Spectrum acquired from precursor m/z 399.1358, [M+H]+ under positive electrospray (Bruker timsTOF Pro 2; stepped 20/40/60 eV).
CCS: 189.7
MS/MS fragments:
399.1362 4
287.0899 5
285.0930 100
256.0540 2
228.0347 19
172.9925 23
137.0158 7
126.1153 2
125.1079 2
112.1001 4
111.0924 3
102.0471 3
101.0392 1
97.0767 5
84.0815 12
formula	C18H24Cl2N4O2
smiles	c1cc(Cl)c(Cl)cc1CCN1CCN(C(C)c2nc(COC)no2)CC1
